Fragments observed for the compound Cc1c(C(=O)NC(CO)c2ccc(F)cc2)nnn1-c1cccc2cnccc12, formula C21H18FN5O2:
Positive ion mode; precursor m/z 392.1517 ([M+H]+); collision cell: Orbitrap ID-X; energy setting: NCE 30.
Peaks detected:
30-100% at m/z 171.0557	183.0920.
5-30% at m/z 139.0556	209.0715	211.0870	225.0902	226.0981	227.0820.
